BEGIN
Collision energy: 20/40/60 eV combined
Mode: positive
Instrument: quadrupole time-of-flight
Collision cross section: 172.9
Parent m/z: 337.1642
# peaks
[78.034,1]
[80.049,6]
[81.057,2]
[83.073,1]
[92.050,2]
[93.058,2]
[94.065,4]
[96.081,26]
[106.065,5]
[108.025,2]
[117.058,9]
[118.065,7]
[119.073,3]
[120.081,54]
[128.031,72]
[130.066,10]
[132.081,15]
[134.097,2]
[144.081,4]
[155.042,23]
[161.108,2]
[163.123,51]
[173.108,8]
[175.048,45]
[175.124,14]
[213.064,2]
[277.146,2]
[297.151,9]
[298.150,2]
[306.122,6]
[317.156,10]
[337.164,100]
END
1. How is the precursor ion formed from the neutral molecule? [M+H]+
2. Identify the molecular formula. C17H19F3N4
3. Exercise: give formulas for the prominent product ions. 163.123 C10H15N2+; 128.031 C6H4F2N+; 120.081 C8H10N+
4. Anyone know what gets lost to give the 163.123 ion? C7H5F3N2
5. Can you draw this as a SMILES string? CN1CCC(CNc2ncccc2C(F)(F)F)C1c1cccnc1
